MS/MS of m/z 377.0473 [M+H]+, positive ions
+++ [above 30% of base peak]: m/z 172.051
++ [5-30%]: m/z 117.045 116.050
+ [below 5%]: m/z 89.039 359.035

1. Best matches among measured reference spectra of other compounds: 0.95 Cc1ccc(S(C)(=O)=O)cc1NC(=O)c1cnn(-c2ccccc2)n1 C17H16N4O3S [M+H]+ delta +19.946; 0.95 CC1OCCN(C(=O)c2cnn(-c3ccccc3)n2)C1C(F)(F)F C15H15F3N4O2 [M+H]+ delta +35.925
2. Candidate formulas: C16H13ClN4O3S (+0.9 ppm), C14H14F6OS2 (+2.7 ppm), C11H13N4O9P (-5.3 ppm), C11H16ClF6O3P (-7.9 ppm); 197 CHNOPSFCl formulas within 10 ppm
3. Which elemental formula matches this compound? C16H13ClN4O3S
4. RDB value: 12
5. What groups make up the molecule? amide; sulfone; benzene ring; aryl chloride
6. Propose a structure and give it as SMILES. CS(=O)(=O)c1ccc(Cl)c(NC(=O)c2cnn(-c3ccccc3)n2)c1
7. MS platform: Bruker timsTOF Pro 2
8. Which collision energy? 40 eV
9. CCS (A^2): 191.7
